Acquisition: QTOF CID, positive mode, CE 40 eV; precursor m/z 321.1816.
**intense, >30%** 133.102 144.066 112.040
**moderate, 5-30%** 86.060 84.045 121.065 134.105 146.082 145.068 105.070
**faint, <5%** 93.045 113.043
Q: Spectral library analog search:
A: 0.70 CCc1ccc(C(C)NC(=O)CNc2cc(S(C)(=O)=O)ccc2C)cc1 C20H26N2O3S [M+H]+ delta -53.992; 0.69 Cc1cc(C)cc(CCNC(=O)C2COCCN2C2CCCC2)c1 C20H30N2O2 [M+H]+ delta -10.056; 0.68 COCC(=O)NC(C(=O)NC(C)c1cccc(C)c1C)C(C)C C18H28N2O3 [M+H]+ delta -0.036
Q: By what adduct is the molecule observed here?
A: [M+H]+
Q: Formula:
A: C17H24N2O4
Q: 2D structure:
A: COC(=O)C1CN(C(=O)NCc2c(C)cc(C)cc2C)CCO1
Q: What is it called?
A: methyl 4-{[(2,4,6-trimethylphenyl)methyl]carbamoyl}morpholine-2-carboxylate
